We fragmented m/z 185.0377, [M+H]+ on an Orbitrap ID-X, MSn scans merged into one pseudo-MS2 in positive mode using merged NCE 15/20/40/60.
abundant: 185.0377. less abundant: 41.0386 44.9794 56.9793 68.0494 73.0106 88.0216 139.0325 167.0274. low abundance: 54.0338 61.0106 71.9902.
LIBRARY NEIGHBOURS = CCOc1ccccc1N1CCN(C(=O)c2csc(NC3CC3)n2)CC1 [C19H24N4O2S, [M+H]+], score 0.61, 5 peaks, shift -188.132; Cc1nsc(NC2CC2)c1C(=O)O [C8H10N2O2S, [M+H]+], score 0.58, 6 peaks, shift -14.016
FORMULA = C7H8N2O2S
SMILES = O=C(O)c1csc(NC2CC2)n1
